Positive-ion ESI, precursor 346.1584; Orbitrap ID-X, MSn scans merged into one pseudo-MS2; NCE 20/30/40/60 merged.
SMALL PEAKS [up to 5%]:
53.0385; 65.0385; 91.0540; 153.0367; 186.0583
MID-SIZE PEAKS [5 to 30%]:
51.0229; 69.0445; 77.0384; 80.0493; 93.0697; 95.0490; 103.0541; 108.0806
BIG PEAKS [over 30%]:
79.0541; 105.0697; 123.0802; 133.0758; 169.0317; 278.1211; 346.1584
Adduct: [M+H]+
Candidate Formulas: C18H23N3O2S (+0.1 ppm), C13H26F2NO5P (-1.6 ppm), C15H21F2N3O4 (+3.2 ppm), C15H21F6NO (-4.7 ppm); 29 CHNOPSFCl formulas within 5 ppm
Formula: C18H23N3O2S
Smiles: Cc1ccc(S(=O)(=O)N2C3CCC2CC(n2ccnc2)C3)c(C)c1
